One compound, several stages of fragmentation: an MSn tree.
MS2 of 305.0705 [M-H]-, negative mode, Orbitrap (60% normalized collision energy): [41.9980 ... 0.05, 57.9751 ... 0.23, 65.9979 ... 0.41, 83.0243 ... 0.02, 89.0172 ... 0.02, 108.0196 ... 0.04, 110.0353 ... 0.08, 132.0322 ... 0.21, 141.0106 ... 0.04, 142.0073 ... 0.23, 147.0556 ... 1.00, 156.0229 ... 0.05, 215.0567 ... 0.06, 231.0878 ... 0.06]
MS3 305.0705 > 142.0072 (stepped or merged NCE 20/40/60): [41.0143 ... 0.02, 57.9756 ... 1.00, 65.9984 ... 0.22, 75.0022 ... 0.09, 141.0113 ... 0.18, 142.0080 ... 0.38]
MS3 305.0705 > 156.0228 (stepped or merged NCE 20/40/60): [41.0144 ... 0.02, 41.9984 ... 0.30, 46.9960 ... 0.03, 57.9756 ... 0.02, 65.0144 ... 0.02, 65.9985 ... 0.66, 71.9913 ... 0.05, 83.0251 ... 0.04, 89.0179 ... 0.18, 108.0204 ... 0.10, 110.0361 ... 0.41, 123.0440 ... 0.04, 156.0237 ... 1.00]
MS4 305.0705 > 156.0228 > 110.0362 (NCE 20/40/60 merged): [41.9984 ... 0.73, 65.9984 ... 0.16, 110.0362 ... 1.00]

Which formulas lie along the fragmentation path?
C13H13N4O3S- -(C9H9NO2)-> C4H4N3OS-
C13H13N4O3S- -(C8H7NO2)-> C5H6N3OS- -(CH2S)-> C4H4N3O-
Question: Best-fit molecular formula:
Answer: C13H14N4O3S
Question: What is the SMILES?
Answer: COc1cccc(NC(=O)CSc2nc(=O)cc(N)[nH]2)c1
